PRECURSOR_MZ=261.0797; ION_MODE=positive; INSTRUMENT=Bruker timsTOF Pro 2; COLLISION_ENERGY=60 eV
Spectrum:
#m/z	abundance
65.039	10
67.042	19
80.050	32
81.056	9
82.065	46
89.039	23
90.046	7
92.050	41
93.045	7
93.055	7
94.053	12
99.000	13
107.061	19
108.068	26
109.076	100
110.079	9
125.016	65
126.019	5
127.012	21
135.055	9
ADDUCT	[M+H]+
NEUTRAL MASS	260.0716
FORMULA	C14H13ClN2O
FRAGMENTS	125.016 C7H6Cl+, 109.076 C6H9N2+, 108.068 C6H8N2+, 107.061 C6H7N2+, 94.053 C5H6N2+, 92.050 C6H6N+, 89.039 C7H5+, 80.050 C5H6N+
NAME	2-(4-chlorophenyl)-N-(4-methylpyridin-3-yl)acetamide
SMILES	Cc1ccncc1NC(=O)Cc1ccc(Cl)cc1
